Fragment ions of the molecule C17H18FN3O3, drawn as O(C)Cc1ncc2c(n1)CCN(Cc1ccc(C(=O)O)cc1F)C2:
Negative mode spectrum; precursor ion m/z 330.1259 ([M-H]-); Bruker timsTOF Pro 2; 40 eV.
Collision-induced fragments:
176.0830:100 134.0479:20 149.0711:10 144.0565:10 119.0606:4 161.0714:2 235.1125:2
CCS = 192.1
